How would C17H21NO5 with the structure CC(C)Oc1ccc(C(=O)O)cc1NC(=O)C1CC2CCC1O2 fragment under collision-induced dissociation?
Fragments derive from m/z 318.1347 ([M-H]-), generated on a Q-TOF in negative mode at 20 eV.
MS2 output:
intense (above 30% of base peak): 274.1454,318.1353
moderate (5-30%): 231.0907,276.0875
faint (below 5%): 258.0776,275.0809
CCS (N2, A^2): 181.3
